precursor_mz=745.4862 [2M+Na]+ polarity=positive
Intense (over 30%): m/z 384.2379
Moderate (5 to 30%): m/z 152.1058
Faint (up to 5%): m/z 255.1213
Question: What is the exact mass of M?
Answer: 361.2478
Question: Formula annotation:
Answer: C19H31N5O2
Question: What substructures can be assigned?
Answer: alcohol; urea; piperidine; pyrimidine
Question: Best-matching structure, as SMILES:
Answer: CCc1cc(N2CCC(NC(=O)N3CCCCC3CCO)CC2)ncn1
Question: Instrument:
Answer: Bruker timsTOF Pro 2
Question: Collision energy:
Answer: 20/40/60 eV combined
Question: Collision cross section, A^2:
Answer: 271.9
